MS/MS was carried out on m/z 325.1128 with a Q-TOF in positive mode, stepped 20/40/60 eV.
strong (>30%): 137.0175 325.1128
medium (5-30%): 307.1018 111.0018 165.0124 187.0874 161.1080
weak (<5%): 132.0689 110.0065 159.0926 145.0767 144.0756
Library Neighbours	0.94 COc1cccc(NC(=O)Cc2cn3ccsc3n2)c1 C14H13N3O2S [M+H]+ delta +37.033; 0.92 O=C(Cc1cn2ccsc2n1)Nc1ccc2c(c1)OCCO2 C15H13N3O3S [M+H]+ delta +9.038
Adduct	[M+H]+
Formula	C17H16N4OS
Fragments	307.1018 C17H15N4S+; 165.0124 C7H5N2OS+; 137.0175 C6H5N2S+
Smiles	n12ccsc1nc(CC(=O)Nc1ccc3c(ccn3CC)c1)c2
